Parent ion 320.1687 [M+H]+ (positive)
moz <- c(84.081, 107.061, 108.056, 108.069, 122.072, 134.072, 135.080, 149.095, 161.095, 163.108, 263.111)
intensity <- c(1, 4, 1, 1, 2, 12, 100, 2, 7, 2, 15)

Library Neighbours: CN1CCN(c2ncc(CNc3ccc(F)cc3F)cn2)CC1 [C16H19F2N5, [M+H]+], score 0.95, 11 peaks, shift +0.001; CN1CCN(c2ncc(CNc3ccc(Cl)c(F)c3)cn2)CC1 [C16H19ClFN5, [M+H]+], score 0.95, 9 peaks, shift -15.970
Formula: C16H19F2N5
Fragments: 263.111 C13H13F2N4+; 161.095 C9H11N3+; 135.080 C7H9N3+; 134.072 C7H8N3+
Rdbe: 9
Smiles: CN1CCN(c2ncc(CNc3cc(F)ccc3F)cn2)CC1
Name: 2,5-difluoro-N-{[2-(4-methylpiperazin-1-yl)pyrimidin-5-yl]methyl}aniline
Instrument: Bruker timsTOF Pro 2
Collision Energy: 40 eV
Ccs: 181.8
